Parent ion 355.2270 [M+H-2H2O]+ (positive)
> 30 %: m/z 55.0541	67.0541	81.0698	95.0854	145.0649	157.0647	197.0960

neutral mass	390.2406
candidate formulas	C23H34O5 (+0.6 ppm), C16H34N6O3S (-1.2 ppm), C13H32F2N6O5 (+1.6 ppm), C20H35FO6 (-2.3 ppm), C11H29F3N10O2 (-4.7 ppm); 20 CHNOPSFCl formulas within 5 ppm
formula	C23H34O5
class	Benzenoids > Benzene and substituted derivatives > Phenoxyacetic acid derivatives
smiles	CCCCCC(O)CCC1C(O)CC2Cc3c(cccc3OCC(=O)O)CC21
name	Treprostinil
instrument	Orbitrap ID-X
collision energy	60% (normalized)
